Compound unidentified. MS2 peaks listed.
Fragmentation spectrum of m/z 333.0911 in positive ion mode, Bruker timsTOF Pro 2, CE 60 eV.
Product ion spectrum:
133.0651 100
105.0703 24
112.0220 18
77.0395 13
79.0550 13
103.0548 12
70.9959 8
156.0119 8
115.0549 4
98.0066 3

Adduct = [M+H]+
Formula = C16H16N2O4S
Groups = carboxylic acid, amide, benzene ring, thiazole
Smiles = O=C(O)Cc1csc(CNC(=O)Cc2ccc3c(c2)CCO3)n1
